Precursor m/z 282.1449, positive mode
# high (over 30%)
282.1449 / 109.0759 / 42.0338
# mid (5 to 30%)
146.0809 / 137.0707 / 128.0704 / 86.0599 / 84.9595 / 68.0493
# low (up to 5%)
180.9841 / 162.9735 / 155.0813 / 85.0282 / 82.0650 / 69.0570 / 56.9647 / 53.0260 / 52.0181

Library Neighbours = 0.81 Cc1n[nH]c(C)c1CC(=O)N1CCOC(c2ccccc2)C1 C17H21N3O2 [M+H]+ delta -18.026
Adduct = [M+H]+
Formula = C13H19N3O4
Fragments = 146.0809 C6H12NO3+, 137.0707 C7H9N2O+, 109.0759 C6H9N2+, 68.0493 C4H6N+, 42.0338 C2H4N+
Smiles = Cc1n[nH]c(C)c1CC(=O)N1CCOC(CC(=O)O)C1
Instrument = Orbitrap ID-X, MSn scans merged into one pseudo-MS2
Collision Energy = stepped or merged NCE 20/30/40/60
